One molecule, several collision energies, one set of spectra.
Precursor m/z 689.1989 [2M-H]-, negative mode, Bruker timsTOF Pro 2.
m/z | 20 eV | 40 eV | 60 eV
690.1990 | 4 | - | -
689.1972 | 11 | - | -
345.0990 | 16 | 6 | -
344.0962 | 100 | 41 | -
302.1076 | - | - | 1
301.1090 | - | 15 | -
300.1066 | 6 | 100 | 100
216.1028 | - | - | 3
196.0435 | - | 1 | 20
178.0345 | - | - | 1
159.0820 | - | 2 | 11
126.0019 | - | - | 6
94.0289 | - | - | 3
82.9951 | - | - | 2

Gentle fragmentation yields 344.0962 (C18H18NO4S-) as the main ion, while stronger fragmentation makes 300.1066 (C17H18NO2S-) the main ion.
Label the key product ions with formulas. 344.0962 C18H18NO4S-; 300.1066 C17H18NO2S-; 196.0435 C9H10NO2S-; 159.0820 C11H11O-. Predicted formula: C18H19NO4S. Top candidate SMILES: O=C(O)c1csc(C(=O)NCC2(CO)CCC2c2ccccc2)c1. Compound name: rac-5-({[(1R,2R)-1-(hydroxymethyl)-2-phenylcyclobutyl]methyl}carbamoyl)thiophene-3-carboxylic acid.
